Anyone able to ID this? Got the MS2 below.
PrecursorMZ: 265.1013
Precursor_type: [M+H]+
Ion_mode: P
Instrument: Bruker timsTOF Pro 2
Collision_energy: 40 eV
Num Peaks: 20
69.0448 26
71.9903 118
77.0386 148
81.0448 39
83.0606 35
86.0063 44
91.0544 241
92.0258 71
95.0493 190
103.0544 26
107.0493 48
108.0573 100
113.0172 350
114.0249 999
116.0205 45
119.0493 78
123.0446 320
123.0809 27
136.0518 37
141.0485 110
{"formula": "C13H16N2O2S", "smiles": "COc1ccc(OCCSc2nccn2C)cc1"}
